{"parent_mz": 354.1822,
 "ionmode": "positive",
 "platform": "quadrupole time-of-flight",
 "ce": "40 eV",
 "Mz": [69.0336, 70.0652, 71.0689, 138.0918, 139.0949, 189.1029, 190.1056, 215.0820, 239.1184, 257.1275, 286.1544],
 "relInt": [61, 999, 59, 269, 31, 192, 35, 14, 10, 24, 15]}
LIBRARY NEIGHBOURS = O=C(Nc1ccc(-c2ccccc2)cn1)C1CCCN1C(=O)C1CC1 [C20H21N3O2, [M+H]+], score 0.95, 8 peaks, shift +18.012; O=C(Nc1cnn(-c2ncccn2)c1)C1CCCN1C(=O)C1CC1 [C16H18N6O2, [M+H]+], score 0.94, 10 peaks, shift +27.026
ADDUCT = [M+H]+
NEUTRAL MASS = 353.1739
FORMULA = C20H23N3O3
FRAGMENTS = 189.1029 C11H13N2O+; 138.0918 C8H12NO+; 70.0652 C4H8N+
DIAGNOSTIC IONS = 70.0652 = pyrrolinium (proline/pyrrolidine immonium)
GROUPS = amide, benzene ring, pyrrolidine
SMILES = Cc1nc(-c2ccc(NC(=O)C3CCCN3C(=O)C3CC3)cc2)oc1C
